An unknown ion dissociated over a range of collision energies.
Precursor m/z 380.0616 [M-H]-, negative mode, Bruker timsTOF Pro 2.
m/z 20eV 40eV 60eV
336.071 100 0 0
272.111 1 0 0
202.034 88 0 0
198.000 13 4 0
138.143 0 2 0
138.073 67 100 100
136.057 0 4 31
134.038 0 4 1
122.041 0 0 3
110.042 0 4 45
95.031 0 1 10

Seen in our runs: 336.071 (C16H15FNO4S-) tops the low-energy scan, 138.073 (C8H9FN-) tops the high-energy scan.
Fragments: 336.071 C16H15FNO4S-, 202.034 C8H9FNO2S-, 138.073 C8H9FN-, 136.057 C8H7FN-, 110.042 C6H5FN-, 95.031 C6H4F-
Formula: C17H16FNO6S
Smiles: CCN(c1cccc(F)c1)S(=O)(=O)c1cc2c(c(C(=O)O)c1)OCCO2
